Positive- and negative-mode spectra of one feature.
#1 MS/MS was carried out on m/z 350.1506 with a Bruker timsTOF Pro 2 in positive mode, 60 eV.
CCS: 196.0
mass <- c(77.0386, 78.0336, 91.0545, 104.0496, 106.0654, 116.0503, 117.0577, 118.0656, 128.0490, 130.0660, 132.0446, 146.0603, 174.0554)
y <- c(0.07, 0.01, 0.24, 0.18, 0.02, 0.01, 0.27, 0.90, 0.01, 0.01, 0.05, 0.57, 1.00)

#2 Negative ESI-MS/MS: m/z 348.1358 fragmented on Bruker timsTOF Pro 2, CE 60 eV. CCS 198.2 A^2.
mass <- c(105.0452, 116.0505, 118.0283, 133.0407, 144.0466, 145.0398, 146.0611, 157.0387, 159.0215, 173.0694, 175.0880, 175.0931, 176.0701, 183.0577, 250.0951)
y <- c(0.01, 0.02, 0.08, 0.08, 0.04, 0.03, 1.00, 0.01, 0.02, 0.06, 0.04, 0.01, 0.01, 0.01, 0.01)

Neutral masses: 349.1433 from 350.1506 as [M+H]+; 349.1431 from 348.1358 as [M-H]-.
Formula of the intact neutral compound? C20H19N3O3. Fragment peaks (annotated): from the [M-H]- precursor, 175.0880 C10H11N2O-; 146.0611 C9H8NO-; 144.0466 C9H6NO-; 133.0407 C7H5N2O-; 118.0283 C7H4NO-. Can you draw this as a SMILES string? O=C1CCc2cc(C(=O)Nc3ccc(N4CCCC4=O)cc3)ccc2N1.
